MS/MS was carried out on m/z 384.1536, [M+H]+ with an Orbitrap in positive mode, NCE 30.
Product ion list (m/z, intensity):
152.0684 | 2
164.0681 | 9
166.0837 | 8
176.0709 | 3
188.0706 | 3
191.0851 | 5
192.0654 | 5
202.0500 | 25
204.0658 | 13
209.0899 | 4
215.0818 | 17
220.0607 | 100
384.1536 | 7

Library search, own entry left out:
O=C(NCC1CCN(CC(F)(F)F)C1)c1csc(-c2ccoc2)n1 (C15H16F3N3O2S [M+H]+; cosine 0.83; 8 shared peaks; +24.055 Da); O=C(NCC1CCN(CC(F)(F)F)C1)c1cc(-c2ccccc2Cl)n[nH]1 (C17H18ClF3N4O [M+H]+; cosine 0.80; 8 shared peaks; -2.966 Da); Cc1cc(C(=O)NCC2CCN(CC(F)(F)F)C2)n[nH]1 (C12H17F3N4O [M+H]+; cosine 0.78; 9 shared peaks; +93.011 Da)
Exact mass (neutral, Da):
383.1457
What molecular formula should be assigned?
C18H20F3N3O3
Structure, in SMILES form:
COc1ccc(-c2ocnc2C(=O)NCC2CCN(CC(F)(F)F)C2)cc1
